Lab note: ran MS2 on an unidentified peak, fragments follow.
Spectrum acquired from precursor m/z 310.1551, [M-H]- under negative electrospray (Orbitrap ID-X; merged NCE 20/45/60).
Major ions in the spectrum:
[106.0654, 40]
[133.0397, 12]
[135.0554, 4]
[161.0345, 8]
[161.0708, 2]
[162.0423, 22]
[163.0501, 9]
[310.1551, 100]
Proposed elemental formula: C18H21N3O2
Annotation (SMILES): CN(CCCNc1cccc2c1NC(=O)CO2)c1ccccc1
